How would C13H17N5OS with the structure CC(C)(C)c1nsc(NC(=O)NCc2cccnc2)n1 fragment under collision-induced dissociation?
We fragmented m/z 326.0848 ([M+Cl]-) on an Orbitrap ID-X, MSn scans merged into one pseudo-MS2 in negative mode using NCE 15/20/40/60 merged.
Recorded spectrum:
strong (>30%): 156.060 [C6H10N3S-] 290.108 [C13H16N5OS-] 41.014 [CHN2-]
